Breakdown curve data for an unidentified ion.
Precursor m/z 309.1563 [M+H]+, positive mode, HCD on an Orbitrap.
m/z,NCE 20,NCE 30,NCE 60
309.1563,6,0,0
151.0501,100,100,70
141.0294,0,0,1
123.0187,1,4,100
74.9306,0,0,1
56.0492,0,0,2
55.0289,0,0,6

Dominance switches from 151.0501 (C7H7N2O2+) to 123.0187 (C5H3N2O2+) across the collision energy range.
Question: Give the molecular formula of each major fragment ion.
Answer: 151.0501 C7H7N2O2+; 123.0187 C5H3N2O2+
Question: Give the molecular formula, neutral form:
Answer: C14H20N4O4
Question: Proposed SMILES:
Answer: C1CN(C(=O)OCC)CCN1C(=O)c1cnn2c1OCCC2
